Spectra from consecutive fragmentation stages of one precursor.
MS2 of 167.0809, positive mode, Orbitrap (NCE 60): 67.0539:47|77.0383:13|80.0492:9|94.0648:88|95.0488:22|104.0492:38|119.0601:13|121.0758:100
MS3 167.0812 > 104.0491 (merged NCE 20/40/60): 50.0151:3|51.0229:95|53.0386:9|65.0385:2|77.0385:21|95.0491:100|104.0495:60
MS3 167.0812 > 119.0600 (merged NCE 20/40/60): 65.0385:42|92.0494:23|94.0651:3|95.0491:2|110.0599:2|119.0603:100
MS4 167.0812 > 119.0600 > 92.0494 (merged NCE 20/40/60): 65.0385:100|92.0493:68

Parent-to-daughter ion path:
C8H11N2O2+ -(CH5NO2)-> C7H6N+
C8H11N2O2+ -(CH4O2)-> C7H7N2+ -(CHN)-> C6H6N+
- So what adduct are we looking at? [M+H]+
- Determine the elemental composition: C8H10N2O2
- 2D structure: O=C(O)C1CCCc2[nH]cnc21
